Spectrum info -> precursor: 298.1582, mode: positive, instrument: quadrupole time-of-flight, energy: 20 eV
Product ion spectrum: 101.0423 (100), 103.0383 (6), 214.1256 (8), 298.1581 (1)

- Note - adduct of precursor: [M+H]+
- Computed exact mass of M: 297.1511
- Possible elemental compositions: C14H23N3O2S (-0.6 ppm), C16H24ClNO2 (+4.6 ppm), C19H20FNO (-6.6 ppm), C11H25Cl2N5 (+7.5 ppm), C11H22ClF2N5 (-7.6 ppm); 22 CHNOPSFCl formulas within 10 ppm
- What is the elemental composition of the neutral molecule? C14H23N3O2S
- Annotate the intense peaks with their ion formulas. 214.1256 C11H20NOS+, 101.0423 C5H9S+
- Functional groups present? secondary amine; thioether
- Tentative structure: Cc1noc(C(NC2CCCSC2)C2CCOCC2)n1
